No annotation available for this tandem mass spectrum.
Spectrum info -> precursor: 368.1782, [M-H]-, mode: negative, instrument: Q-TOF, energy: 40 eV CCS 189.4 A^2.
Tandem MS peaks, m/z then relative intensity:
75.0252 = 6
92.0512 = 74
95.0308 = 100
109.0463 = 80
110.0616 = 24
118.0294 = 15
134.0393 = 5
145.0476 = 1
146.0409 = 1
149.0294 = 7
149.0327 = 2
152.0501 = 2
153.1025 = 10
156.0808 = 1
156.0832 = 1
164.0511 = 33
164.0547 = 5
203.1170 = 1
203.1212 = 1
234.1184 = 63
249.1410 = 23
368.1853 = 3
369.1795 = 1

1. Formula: C21H24FN3O2
2. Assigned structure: CN(Cc1cccc(F)c1)C(=O)C1CCN(C(=O)Nc2ccccc2)CC1
